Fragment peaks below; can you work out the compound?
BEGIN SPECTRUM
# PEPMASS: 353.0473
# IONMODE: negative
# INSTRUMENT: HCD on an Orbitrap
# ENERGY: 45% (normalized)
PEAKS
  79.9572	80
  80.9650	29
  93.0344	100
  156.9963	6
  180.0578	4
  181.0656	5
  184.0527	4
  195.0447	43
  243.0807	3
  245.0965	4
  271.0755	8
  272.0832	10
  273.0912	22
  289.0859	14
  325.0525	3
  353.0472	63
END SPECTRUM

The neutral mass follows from [M-H]- as 353.0473 + 1.0073 = 354.0546 Da.
5 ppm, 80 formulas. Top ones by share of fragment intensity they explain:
C12H11FN6O4S -0.2 ppm, 82%
C13H15N4O4PS -1.7 ppm, 99%
C14H15ClN4O3S -2.2 ppm, 98%
C17H13F3O3S +2.3 ppm, 81%
C19H14O5S -4.6 ppm, 100%
Fragment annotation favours C19H14O5S, with a -4.6 ppm error and RDBE of 13.
Main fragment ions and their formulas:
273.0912 C19H13O2-, loss of sulfur trioxide (O3S)
272.0832 C19H12O2-, loss of HO3S
271.0755 C19H11O2-, loss of H2O3S
195.0447 C13H7O2-, loss of C6H6O3S
93.0344 C6H5O-, loss of C13H8O4S
80.9650 HO3S-, loss of C19H12O2
79.9572 O3S-, loss of C19H13O2; SO3 radical anion
Bond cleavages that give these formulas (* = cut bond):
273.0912 *c1ccccc1C(=C1C=CC(=O)C=C1)c1ccc(O)cc1
272.0832 *c1ccccc1C(=C1C=CC(=O)C=C1)c1ccc(O)cc1
271.0755 *c1ccccc1C(=C1C=CC(=O)C=C1)c1ccc(O)cc1
195.0447 *C(=C1C=CC(=O)C=C1)c1ccc(O)cc1
Our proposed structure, O=C1C=CC(=C(c2ccc(O)cc2)c2ccccc2S(=O)(=O)O)C=C1, matches the formula C19H14O5S.
